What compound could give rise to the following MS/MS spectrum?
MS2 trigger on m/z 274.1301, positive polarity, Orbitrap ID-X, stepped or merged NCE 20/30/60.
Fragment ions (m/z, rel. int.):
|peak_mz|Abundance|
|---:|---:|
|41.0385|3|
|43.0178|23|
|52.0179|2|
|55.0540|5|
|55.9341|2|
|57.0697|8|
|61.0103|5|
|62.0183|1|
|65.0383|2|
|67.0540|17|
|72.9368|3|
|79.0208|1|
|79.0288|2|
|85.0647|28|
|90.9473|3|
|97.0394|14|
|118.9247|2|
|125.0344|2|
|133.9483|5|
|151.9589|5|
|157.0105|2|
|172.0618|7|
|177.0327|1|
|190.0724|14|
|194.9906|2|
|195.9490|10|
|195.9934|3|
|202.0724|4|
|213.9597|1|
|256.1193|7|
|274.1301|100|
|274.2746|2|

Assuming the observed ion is [M+H]+, M is 274.1301 - 1.0073 = 273.1228 Da.
Within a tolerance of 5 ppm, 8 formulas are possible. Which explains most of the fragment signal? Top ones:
C13H15N5O2 +0.9 ppm, 75%
C8H18F3N5S -2.5 ppm, 21%
C13H23NOS2 +2.6 ppm, 65%
C10H16FN5O3 -3.3 ppm, 61%
C8H16ClN9 +4.0 ppm, 31%
m/z 172.0618 fits C8H6N5+ from C13H15N5O2 but has no sub-formula in C13H23NOS2.
Fragment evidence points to C13H15N5O2; deviation +0.9 ppm, 9 rings plus double bonds.
Identify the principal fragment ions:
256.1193 C13H14N5O+, loss of water (H2O)
202.0724 C9H8N5O+, loss of C4H8O
190.0724 C8H8N5O+, loss of C5H8O
172.0618 C8H6N5+, loss of C5H10O2
85.0647 C5H9O+, loss of C8H7N5O
67.0540 C5H7+, loss of C8H9N5O2
57.0697 C4H9+, loss of C9H7N5O2; butyl cation
55.0540 C4H7+, loss of C9H9N5O2
43.0178 C2H3O+, loss of C11H13N5O
With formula C13H15N5O2, the structure that explains the spectrum is O=C(Nc1cnn(CC2CCCO2)c1)c1cnccn1.
